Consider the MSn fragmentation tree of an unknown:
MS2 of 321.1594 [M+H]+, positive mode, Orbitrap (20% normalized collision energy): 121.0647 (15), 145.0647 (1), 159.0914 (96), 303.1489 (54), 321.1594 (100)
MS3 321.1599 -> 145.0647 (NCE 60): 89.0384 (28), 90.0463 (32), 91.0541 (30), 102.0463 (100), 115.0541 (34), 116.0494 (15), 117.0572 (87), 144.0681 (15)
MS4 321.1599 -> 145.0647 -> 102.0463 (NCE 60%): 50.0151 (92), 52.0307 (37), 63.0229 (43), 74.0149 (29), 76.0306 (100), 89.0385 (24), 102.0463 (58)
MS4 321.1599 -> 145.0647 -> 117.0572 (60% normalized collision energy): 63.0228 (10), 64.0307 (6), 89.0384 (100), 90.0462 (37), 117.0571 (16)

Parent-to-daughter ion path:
C20H21N2O2+ -(C10H12N2O)-> C10H9O+ -(C2H3O)-> C8H6+
Q: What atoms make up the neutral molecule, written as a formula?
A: C20H20N2O2
Q: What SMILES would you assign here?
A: c1ccc(NC(=O)CCc2ccc(OC)cc2)c2nc(C)ccc12
Q: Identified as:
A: 3-(4-methoxyphenyl)-N-(2-methylquinolin-8-yl)propanamide
